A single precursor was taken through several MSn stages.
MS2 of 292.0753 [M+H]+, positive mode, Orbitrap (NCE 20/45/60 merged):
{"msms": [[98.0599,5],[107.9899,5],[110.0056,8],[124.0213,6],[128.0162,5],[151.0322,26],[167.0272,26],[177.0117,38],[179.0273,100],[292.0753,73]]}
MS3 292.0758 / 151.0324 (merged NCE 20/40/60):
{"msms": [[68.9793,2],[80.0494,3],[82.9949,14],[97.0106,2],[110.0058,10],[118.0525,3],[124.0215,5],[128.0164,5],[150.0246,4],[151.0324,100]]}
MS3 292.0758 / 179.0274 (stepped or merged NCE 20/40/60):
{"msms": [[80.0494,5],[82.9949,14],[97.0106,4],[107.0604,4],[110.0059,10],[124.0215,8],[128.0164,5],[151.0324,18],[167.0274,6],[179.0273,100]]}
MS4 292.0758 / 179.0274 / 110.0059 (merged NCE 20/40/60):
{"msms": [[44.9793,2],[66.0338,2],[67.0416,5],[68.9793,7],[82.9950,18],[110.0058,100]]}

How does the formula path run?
C13H14N3O3S+, minus C6H7NO3 gives C7H7N2S+
C13H14N3O3S+, minus C5H7NO2 gives C8H7N2OS+
Formula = C13H13N3O3S
Smiles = Cc1nsc2ncc(C(=O)N3CCC(C(=O)O)C3)cc12
